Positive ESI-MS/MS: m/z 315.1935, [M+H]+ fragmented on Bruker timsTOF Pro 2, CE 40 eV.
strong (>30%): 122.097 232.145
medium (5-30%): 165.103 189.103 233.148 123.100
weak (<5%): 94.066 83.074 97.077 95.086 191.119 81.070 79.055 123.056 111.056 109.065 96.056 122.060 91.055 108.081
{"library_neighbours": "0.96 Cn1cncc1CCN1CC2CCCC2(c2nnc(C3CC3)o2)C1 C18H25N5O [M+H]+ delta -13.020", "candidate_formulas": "C16H22N6O (+2.3 ppm), C12H27FN2O6 (+2.9 ppm), C15H29F3OS (-9.2 ppm); 24 CHNOPSFCl formulas within 10 ppm", "formula": "C16H22N6O", "fragments": "232.145 C13H18N3O+; 189.103 C11H13N2O+; 165.103 C9H13N2O+; 122.097 C8H12N+", "smiles": "Cn1nncc1CN1CC2CCCC2(c2nnc(C3CC3)o2)C1"}
